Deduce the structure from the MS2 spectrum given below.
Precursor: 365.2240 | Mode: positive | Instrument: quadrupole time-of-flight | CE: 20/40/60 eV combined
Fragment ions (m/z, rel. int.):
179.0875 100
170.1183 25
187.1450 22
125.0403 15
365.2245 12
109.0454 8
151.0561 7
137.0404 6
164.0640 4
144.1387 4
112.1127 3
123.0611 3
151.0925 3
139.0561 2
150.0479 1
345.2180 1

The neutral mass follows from [M+H]+ as 365.2240 - 1.0073 = 364.2167 Da.
Candidates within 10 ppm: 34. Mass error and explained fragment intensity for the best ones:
C20H29FN2O3 +1.4 ppm, 99%
C13H26F2N8O2 +5.6 ppm, 44%
C16H25FN8O +8.8 ppm, 75%
C25H29FO -9.7 ppm, 72%
For C20H29FN2O3, m/z 170.1183 corresponds to C9H16NO2+; C16H25FN8O offers no such fragment.
Selected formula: C20H29FN2O3 (error +1.4 ppm, RDBE 7).
Main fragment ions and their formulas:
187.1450 C9H19N2O2+, loss of C11H11FO
179.0875 C11H12FO+, loss of C9H18N2O2
170.1183 C9H16NO2+, loss of C11H14FNO
125.0403 C7H6FO+, loss of C13H24N2O2
109.0454 C7H6F+, loss of C13H24N2O3; fluorobenzyl
Parts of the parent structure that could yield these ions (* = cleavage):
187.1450 *NC(=O)N1CCC(C)(COC)CC1
179.0875 *C1CC(C)(C)Oc2cc(F)ccc21
170.1183 *C(=O)N1CCC(C)(COC)CC1
The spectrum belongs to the C20H29FN2O3 compound C1(NC(=O)N2CCC(C)(COC)CC2)CC(C)(C)Oc2cc(F)ccc21.
Stereoisomers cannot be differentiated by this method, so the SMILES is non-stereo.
